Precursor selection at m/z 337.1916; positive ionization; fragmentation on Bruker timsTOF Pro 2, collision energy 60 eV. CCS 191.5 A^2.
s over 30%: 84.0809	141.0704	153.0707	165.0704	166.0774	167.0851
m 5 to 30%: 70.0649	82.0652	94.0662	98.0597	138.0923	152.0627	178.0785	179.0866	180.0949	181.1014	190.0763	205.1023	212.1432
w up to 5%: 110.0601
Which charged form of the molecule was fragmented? [M+H]+
Neutral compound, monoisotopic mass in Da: 336.1838
Elemental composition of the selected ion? C21H25N2O2+
What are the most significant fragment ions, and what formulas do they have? 166.0774 C13H10+; 165.0704 C13H9+; 153.0707 C12H9+; 141.0704 C11H9+; 84.0809 C5H10N+
Assignment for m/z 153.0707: C12H9+
Precursor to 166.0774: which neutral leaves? C8H15N2O2
List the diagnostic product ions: 84.0809 = tetrahydropyridinium (piperidine type)
Elemental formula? C21H24N2O2
Equivalents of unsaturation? 11
Groups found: amide, lactam, benzene ring, piperidine
Structural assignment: C(=O)(C1CCC(=O)NC1)N1CCC(c2cccc3ccccc23)CC1
